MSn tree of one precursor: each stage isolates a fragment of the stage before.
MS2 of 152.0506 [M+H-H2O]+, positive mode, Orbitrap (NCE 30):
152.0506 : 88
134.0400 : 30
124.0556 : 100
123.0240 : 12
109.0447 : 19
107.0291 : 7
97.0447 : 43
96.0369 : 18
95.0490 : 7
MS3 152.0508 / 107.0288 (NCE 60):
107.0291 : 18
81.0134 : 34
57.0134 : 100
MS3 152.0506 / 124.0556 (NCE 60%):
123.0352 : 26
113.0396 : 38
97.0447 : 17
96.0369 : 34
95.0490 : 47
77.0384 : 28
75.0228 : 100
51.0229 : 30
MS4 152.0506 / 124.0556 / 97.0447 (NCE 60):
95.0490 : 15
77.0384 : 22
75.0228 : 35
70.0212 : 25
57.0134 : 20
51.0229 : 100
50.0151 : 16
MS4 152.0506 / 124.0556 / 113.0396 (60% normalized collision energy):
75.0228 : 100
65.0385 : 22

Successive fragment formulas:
C8H7FNO+, minus CH3NO gives C7H4F+
C8H7FNO+, minus CO gives C7H7FN+, minus CHN gives C6H6F+
{"formula": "C8H8FNO2", "smiles": "CNc1ccc(F)cc1C(=O)O"}
